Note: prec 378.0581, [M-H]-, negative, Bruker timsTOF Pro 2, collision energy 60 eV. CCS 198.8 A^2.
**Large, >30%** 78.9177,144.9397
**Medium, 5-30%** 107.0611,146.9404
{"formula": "C15H18BrN5O2", "diagnostic_ions": "78.9177 = bromide", "smiles": "CC1Cc2c(C(=O)N3CC(n4cc(Br)cn4)C3)n[nH]c2C(C)O1"}
